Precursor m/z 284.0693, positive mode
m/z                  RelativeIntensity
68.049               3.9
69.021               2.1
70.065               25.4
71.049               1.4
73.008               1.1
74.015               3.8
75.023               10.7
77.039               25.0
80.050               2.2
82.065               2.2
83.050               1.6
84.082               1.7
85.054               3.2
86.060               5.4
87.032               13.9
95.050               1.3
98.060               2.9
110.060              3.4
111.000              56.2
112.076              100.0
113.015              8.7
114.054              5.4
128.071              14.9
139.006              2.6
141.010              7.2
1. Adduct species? [M+H]+
2. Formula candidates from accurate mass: C12H6FN7O (+0.8 ppm), C14H10ClN5 (-1.6 ppm), C13H14ClNO4 (+3.1 ppm), C8H15Cl2N5O2 (+6.2 ppm), C14H15ClFNS (+7.9 ppm); 40 CHNOPSFCl formulas within 10 ppm
3. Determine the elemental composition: C13H14ClNO4
4. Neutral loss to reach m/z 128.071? C7H5ClO2
5. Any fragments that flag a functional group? 77.039 = phenyl, 70.065 = pyrrolinium (proline/pyrrolidine immonium)
6. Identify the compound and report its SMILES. O=C(O)C1CCN(C(=O)COc2ccccc2Cl)C1
7. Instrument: Bruker timsTOF Pro 2
8. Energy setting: 60 eV
9. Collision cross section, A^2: 161.8
